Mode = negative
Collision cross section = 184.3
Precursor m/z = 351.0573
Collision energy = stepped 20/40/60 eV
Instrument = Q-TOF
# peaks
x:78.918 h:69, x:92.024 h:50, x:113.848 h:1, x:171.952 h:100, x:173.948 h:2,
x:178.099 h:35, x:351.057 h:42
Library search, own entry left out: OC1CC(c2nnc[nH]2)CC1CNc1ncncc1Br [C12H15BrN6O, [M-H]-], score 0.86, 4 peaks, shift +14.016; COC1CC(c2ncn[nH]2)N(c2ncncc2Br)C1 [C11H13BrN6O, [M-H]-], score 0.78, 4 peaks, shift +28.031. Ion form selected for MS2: [M-H]-. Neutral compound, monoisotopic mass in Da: 352.0647. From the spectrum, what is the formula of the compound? C13H17BrN6O. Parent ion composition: C13H16BrN6O-. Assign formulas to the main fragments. 171.952 C4H3BrN3-, 92.024 C4H2N3-, 78.918 Br-. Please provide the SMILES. COCc1n[nH]c(C2CCCCN2c2ncncc2Br)n1.
